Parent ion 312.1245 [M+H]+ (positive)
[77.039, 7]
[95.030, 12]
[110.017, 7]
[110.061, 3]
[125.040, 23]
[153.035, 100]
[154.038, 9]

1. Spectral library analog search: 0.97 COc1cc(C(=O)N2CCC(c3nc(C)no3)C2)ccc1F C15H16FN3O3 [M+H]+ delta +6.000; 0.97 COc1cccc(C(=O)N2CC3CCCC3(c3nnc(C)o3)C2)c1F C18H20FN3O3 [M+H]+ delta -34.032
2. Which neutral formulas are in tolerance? C15H18FNO5 (+1.0 ppm), C18H18ClN3 (-5.5 ppm), C8H18F5N5S (-9.9 ppm); 40 CHNOPSFCl formulas within 10 ppm
3. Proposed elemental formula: C15H18FNO5
4. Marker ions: 77.039 = phenyl
5. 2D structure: COCC1(C(=O)O)CCN(C(=O)c2cccc(OC)c2F)C1
6. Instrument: Bruker timsTOF Pro 2
7. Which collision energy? 40 eV
8. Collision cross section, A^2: 168.7
